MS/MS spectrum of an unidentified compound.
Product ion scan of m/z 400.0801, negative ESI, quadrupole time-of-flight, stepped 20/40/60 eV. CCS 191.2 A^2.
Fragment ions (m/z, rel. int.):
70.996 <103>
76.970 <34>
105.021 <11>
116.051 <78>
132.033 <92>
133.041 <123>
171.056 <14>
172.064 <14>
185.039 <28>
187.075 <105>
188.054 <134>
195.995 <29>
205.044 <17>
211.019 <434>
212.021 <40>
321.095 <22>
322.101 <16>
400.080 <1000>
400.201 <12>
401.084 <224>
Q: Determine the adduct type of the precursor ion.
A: [M-H]-
Q: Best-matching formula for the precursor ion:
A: C19H18N3O3S2-
Q: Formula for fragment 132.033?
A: C7H4N2O-
Q: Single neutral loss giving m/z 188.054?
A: C8H8N2O3S
Q: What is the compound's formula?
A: C19H19N3O3S2
Q: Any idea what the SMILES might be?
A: Cc1nc(Cc2ccccc2)sc1C(=O)Nc1cccc(NS(C)(=O)=O)c1
